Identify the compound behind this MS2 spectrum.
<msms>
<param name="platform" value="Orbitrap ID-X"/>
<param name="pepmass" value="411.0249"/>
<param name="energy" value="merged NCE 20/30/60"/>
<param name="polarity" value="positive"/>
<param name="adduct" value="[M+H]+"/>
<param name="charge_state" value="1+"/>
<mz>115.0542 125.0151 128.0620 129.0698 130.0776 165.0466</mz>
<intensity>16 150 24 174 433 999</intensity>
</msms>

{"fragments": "165.0466 C10H10Cl+, 130.0776 C10H10+, 129.0698 C10H9+, 125.0151 C7H6Cl+", "formula": "C19H17Cl3N2S", "class": "Benzene and substituted derivatives / Phenylbutylamines", "groups": "thioether; benzene ring; imidazole; aryl chloride", "smiles": "Clc1ccc(CCC(Cn2ccnc2)Sc2c(Cl)cccc2Cl)cc1", "name": "Butoconazole"}
